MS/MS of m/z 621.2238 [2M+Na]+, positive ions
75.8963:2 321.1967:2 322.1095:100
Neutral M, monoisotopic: 299.1182
Formula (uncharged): C15H14FN5O
Instrument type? Bruker timsTOF Pro 2
Energy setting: 20 eV
CCS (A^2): 263.8
